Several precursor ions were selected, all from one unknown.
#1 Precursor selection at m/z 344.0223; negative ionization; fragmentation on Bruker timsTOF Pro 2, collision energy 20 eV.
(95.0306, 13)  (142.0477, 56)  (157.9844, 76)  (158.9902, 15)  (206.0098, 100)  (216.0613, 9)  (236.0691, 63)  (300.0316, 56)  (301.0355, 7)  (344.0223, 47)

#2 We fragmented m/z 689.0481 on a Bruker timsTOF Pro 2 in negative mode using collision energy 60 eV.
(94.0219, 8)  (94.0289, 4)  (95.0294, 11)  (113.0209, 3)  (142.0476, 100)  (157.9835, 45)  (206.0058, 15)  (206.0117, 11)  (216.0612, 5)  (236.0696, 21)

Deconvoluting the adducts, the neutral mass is 345.0296 from 344.0223 as [M-H]-; 345.0277 from 689.0481 as [2M-H]-.
formula: C14H10F3NO4S
fragments: from the [M-H]- precursor, 300.0316 C13H9F3NO2S-, 206.0098 C7H6F2NO2S-, 157.9844 C6H3FO2S-, 142.0477 C7H6F2N-, 95.0306 C6H4F-
smiles: CN(c1ccc(F)c(F)c1)S(=O)(=O)c1cc(C(=O)O)ccc1F
